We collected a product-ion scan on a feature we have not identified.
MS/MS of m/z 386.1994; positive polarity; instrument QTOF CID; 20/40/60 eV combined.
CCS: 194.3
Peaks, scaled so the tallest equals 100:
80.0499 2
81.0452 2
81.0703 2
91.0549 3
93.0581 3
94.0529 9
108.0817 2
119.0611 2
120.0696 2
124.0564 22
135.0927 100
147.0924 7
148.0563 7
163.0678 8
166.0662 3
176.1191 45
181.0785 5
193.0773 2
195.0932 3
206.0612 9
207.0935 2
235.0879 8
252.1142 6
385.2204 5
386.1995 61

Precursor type [M+H]+; M(neutral) = 386.1994 - 1.0073 = 385.1921 Da.
Searched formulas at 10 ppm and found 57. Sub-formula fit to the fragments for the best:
C21H28N3O2P +0.5 ppm, 87%
C17H25F2N5O3 -1.1 ppm, 86%
C20H24FN5O2 +1.9 ppm, 98%
C15H25ClFN9 +4.1 ppm, 94%
Most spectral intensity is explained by C20H24FN5O2; it sits at +1.9 ppm with RDBE 11.
The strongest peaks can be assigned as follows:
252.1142 C12H15FN3O2+, loss of C8H10N2
235.0879 C12H12FN2O2+, loss of C8H13N3
206.0612 C11H9FNO2+, loss of C9H16N4
181.0785 C9H10FN2O+, loss of C11H15N3O
163.0678 C9H8FN2+, loss of C11H17N3O2
148.0563 C9H7FN+, loss of C11H18N4O2
124.0564 C7H7FN+, loss of C13H18N4O2
Fragment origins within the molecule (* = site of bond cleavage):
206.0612 *CC(=O)N(CCC(*)=O)c1ccc(F)cc1
181.0785 *N(CCC(N)=O)c1ccc(F)cc1
124.0564 *CN(*)c1ccc(F)cc1
Compound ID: 3-(2-{1-cyclopropyl-1H,4H,5H,6H,7H-imidazo[4,5-c]pyridin-5-yl}-N-(4-fluorophenyl)acetamido)propanamide; molecular formula C20H24FN5O2; SMILES C1CC1n1cnc2c1CCN(CC(=O)N(CCC(N)=O)c1ccc(F)cc1)C2
